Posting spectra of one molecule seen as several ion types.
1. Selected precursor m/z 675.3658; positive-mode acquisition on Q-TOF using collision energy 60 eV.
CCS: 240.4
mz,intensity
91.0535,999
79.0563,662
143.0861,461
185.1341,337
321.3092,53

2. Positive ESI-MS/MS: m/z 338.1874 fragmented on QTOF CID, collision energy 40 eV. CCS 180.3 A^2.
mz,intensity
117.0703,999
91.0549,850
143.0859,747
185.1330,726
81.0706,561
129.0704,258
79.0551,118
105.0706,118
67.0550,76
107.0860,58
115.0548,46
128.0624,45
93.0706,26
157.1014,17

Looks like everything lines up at 337.1793 from 675.3658 as [2M+H]+, 337.1801 from 338.1874 as [M+H]+ neutral.
Q: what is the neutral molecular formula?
C20H23N3O2
Fragment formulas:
from the [M+H]+ precursor, 185.1330 C14H17+; 129.0704 C10H9+; 117.0703 C9H9+; 91.0549 C7H7+; 81.0706 C6H9+
Output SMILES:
Cn1ccc(NC(=O)C2(Cc3ccccc3)CC3CCC2C3)nc1=O
